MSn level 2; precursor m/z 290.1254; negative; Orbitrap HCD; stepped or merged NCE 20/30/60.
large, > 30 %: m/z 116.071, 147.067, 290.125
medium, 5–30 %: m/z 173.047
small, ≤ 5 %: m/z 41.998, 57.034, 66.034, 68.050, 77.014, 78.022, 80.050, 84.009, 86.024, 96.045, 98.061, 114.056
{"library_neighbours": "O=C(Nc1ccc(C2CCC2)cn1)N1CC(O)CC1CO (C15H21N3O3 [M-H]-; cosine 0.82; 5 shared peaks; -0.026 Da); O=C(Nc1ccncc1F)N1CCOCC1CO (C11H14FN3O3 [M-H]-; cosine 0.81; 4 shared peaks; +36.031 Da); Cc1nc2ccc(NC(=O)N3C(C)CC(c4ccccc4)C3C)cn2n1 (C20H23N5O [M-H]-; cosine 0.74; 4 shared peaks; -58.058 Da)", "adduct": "[M-H]-", "candidate_formulas": "C13H25NO2S2 (0.0 ppm), C10H21ClF3N3O (+0.5 ppm), C13H17N5O3 (-1.6 ppm); 10 CHNOPSFCl formulas within 5 ppm", "formula": "C13H17N5O3", "smiles": "c1c(NC(=O)N2CC(O)CC2CO)ccc2nc(C)nn12"}
